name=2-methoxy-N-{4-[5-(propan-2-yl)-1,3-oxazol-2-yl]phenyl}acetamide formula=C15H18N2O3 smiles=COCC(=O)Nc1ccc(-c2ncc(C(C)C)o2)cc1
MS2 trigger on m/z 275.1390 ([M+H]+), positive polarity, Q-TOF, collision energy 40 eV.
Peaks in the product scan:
strong (>30%): 132.0453 [C8H6NO+] 215.1187 [C13H15N2O+]
medium (5-30%): 104.0503 [C7H6N+] 120.0451 [C7H6NO+] 192.0664
weak (<5%): 203.1187 [C12H15N2O+] 275.1401 [C15H19N2O3+]
